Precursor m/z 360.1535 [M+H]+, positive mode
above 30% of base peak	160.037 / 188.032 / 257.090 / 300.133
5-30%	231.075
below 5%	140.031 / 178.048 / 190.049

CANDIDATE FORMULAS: C16H20F3N3O3 (+1.5 ppm), C10H21F3N7O2P (+4.4 ppm), C16H26ClN3O2S (+7.8 ppm), C12H16F3N9O (+9.0 ppm); 72 CHNOPSFCl formulas within 10 ppm
FORMULA: C16H20F3N3O3
GROUPS: carboxylic acid, amide, tertiary amine, pyridine, piperazine, trifluoromethyl
NAME: 3-{4-[2-methyl-6-(trifluoromethyl)pyridine-3-carbonyl]piperazin-1-yl}butanoic acid
SMILES: Cc1nc(C(F)(F)F)ccc1C(=O)N1CCN(C(C)CC(=O)O)CC1
INSTRUMENT: Bruker timsTOF Pro 2
COLLISION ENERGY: 40 eV
CCS: 188.7
